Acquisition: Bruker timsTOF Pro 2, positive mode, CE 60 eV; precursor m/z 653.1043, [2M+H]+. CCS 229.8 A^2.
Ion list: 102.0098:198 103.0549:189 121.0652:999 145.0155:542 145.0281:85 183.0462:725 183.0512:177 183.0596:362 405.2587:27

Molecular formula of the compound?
C14H15ClN2O3S
Inferred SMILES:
CC(NC(=O)c1cc(Cl)c[nH]1)c1ccc(S(C)(=O)=O)cc1
